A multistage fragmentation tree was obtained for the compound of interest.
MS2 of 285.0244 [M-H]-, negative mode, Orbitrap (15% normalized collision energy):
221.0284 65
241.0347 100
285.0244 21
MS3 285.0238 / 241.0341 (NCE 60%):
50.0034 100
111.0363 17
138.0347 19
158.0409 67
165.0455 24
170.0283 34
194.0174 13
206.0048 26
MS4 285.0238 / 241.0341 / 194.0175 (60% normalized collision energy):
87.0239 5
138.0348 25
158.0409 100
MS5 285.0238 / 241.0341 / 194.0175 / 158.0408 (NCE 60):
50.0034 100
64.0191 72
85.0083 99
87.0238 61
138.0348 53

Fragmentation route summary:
C12H8ClF2N2O2-, minus CO2 gives C11H8ClF2N2-, minus CH2FN gives C10H6ClFN-, minus ClH gives C10H5FN-
formula: C12H9ClF2N2O2
smiles: Cc1nn(-c2cccc(Cl)c2)c(C(F)F)c1C(=O)O
name: 1-(3-chlorophenyl)-5-(difluoromethyl)-3-methyl-1H-pyrazole-4-carboxylic acid
